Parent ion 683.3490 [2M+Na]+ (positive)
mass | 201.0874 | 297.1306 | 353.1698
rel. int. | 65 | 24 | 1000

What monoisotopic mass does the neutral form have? 330.1804
Formula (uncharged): C16H22N6O2
Which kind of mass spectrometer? Bruker timsTOF Pro 2
Which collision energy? 20/40/60 eV combined
Collision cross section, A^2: 248.3
